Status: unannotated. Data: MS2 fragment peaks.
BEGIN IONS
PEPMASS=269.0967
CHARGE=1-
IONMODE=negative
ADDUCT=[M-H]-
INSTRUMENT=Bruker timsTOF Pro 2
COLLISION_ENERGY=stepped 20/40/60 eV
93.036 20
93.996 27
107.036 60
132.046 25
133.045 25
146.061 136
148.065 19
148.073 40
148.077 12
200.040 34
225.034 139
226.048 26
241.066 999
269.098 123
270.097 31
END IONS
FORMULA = C12H18N2O3S
SMILES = CNS(=O)(=O)c1ccc(NC2CCC2)cc1OC
